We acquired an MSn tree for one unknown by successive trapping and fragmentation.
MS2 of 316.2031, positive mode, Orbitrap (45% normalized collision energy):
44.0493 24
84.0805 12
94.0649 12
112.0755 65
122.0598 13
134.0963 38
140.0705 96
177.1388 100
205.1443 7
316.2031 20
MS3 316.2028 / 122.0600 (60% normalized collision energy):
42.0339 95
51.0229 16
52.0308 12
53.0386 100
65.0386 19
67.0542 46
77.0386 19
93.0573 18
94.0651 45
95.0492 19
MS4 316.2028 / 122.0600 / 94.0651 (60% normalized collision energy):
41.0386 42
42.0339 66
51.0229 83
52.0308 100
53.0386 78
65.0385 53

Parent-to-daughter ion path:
C18H26N3O2+, minus C11H18N2O gives C7H8NO+, minus CO gives C6H8N+
Selected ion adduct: [M+H]+
Predicted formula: C18H25N3O2
Structure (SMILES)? CN1CCC(C(=O)N2CCC(Cc3cccnc3)CC2)CC1=O
